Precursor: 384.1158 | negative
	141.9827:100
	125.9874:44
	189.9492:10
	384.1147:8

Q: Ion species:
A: [M-H]-
Q: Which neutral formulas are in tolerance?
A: C17H24ClN3O3S (+1.0 ppm), C13H25FN3O5PS (-1.5 ppm), C20H20ClF4N (+2.7 ppm); 125 CHNOPSFCl formulas within 10 ppm
Q: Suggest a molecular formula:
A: C17H24ClN3O3S
Q: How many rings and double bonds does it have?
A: 7
Q: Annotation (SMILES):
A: CC(C)CCn1ncc(NS(=O)(=O)c2cccc(Cl)c2O)c1C(C)C
Q: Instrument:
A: Bruker timsTOF Pro 2
Q: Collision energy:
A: 40 eV
Q: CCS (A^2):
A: 199.9
